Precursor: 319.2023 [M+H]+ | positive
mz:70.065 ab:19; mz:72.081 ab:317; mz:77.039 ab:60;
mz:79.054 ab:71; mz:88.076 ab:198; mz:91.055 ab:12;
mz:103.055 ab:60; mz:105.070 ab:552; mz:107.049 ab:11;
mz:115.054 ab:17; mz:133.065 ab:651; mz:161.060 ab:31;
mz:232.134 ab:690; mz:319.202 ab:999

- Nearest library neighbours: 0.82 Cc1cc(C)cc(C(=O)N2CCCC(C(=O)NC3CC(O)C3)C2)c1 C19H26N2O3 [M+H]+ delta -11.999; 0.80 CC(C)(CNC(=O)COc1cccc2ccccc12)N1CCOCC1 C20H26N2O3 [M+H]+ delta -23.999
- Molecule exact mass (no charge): 318.1943
- Which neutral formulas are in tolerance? C18H26N2O3 (+2.1 ppm), C17H31ClO3 (-3.6 ppm), C12H27N6O2P (+5.4 ppm); 17 CHNOPSFCl formulas within 10 ppm
- Give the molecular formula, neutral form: C18H26N2O3
- Key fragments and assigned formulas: 232.134 C14H18NO2+, 133.065 C9H9O+, 105.070 C8H9+
- Hallmark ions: 77.039 = phenyl
- Propose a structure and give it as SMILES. CC(C)(CNC(=O)C1COc2ccccc2C1)N1CCOCC1
- Which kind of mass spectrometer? Bruker timsTOF Pro 2
- Collision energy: stepped 20/40/60 eV
- Collision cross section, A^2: 169.9
